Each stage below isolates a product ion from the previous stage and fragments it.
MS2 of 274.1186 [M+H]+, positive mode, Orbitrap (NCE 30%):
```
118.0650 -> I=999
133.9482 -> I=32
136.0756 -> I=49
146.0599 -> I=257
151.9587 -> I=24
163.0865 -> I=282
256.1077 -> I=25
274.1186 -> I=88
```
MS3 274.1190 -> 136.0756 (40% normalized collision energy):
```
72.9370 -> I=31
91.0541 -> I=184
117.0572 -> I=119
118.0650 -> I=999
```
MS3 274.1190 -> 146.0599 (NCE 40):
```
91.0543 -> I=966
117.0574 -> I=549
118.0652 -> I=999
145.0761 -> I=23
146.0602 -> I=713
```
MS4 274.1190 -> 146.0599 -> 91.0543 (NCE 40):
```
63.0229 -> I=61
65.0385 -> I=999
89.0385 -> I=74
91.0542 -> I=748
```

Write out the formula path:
C14H16N3O3+ -(C6H6N2O2)-> C8H10NO+
C14H16N3O3+ -(C5H8N2O2)-> C9H8NO+ -(C2HNO)-> C7H7+
Formula	C14H15N3O3
Smiles	O=C1CCC(NC(=O)C2CCc3cccnc32)C(=O)N1
